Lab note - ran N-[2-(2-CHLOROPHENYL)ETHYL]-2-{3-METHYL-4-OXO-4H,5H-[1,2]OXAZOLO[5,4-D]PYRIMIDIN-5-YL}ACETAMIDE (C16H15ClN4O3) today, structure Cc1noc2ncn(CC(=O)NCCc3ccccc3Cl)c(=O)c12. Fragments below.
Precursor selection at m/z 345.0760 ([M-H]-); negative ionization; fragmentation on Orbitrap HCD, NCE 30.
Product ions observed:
strong (>30%): 123.0201 149.0232 150.0310 [C6H4N3O2-] 164.0467 [C7H6N3O2-] 181.0132
medium (5-30%): 41.9983 [CNO-] 82.0172 83.0250 137.0358 180.0419 [C7H6N3O3-] 207.0526 [C8H7N4O3-] 345.0766 [C16H14ClN4O3-]
weak (<5%): 65.9986 109.0408 121.0045 [C5HN2O2-] 136.0518 [C6H6N3O-]
